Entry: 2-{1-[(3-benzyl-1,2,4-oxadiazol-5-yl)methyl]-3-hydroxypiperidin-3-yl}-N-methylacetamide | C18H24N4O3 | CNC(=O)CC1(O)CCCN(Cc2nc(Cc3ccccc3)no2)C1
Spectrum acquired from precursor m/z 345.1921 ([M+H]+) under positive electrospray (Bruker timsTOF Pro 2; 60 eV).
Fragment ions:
[(80.050, 150); (81.070, 301); (91.054, 332); (94.065, 156); (96.081, 977); (108.081, 377); (110.097, 207); (112.076, 1000); (124.076, 320); (136.076, 647); (138.092, 249); (167.118, 222)]
Ion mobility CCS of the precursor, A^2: 179.1
